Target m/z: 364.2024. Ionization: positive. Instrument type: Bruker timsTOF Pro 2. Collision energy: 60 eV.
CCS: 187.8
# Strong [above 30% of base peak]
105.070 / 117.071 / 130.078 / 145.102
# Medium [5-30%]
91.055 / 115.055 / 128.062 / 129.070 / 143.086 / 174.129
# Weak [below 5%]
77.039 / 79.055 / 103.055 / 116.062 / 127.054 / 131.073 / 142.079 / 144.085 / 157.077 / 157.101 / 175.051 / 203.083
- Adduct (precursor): [M+H]+
- Which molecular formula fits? C22H25N3O2
- Connectivity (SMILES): CCn1c(CN2CCC(c3ccccc3C)C2)nc2cc(C(=O)O)ccc21
